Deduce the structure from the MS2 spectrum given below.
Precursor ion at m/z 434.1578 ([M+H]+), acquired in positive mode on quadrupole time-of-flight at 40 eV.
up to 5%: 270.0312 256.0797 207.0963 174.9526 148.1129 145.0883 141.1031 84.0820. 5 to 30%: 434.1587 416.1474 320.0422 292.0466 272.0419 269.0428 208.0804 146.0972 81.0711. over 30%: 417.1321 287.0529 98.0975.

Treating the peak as [M+H]+ leaves a neutral of 434.1578 - 1.0073 = 433.1505 Da.
Accurate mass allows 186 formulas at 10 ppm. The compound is C21H27N3O3S2 (+2.6 ppm, 10 rings plus double bonds).
Assigned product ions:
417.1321 C21H25N2O3S2+, loss of ammonia (H3N)
416.1474 C21H26N3O2S2+, loss of water (H2O)
320.0422 C15H14NO3S2+, loss of C6H14N2
292.0466 C14H14NO2S2+, loss of C7H14N2O
272.0419 C11H14NO3S2+, loss of C10H14N2
208.0804 C11H14NOS+, loss of C10H14N2O2S
146.0972 C10H12N+, loss of C11H16N2O3S2
98.0975 C6H12N+, loss of C15H16N2O3S2
81.0711 C6H9+, loss of C15H19N3O3S2
With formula C21H27N3O3S2, the structure that explains the spectrum is Cc1ccc2c(c1)CCN(S(=O)(=O)c1ccsc1C(=O)NCC1CCCCN1)C2.
Configuration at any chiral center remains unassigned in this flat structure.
